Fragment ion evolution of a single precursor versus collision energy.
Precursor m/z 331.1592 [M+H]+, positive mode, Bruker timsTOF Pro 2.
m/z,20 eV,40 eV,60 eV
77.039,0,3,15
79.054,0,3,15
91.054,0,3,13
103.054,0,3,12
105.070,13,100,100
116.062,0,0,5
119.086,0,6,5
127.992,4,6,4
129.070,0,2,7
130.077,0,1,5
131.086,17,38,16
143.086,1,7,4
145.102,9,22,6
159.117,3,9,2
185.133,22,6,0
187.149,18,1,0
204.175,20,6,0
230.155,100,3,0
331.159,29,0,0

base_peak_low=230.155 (C15H20NO+); base_peak_high=105.070 (C8H9+)
Q: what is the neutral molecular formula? C17H22N4OS
Molecular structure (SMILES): Cc1ccc(CCC2CCN(C(=O)Nc3nncs3)CC2)cc1
